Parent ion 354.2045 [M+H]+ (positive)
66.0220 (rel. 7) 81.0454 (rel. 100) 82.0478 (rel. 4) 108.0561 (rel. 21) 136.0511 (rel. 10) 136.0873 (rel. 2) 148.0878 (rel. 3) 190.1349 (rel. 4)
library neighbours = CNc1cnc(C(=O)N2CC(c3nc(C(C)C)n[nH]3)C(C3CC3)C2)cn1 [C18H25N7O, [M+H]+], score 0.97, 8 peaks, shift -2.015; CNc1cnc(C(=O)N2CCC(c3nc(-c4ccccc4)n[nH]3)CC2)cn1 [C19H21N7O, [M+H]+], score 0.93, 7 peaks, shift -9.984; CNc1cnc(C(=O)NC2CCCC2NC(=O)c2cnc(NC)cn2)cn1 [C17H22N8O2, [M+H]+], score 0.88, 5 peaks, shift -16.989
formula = C18H23N7O
fragments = 190.1349 C11H16N3+, 136.0511 C6H6N3O+, 108.0561 C5H6N3+, 81.0454 C4H5N2+, 66.0220 C3H2N2+
groups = amide; pyrrolidine
smiles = CNc1cnc(C(=O)N2CC(c3nc(C4CC4)n[nH]3)C(C3CC3)C2)cn1
instrument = Bruker timsTOF Pro 2
collision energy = 60 eV
ccs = 190.2
